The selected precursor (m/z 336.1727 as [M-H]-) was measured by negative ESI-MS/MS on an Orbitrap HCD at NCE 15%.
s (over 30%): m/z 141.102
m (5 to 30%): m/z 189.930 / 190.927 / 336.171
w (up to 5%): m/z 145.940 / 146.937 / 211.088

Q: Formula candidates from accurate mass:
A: C14H29Cl2N5 (-0.1 ppm), C17H24FN3O3 (-0.6 ppm), C12H25ClFN7O (+2.0 ppm), C18H28NO3P (-2.1 ppm), C12H27N5O4S (+4.7 ppm); 16 CHNOPSFCl formulas within 5 ppm
Q: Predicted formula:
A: C17H24FN3O3
Q: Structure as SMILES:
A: CCOc1ccc(CNC(=O)N2CCCC(C(=O)NC)C2)cc1F
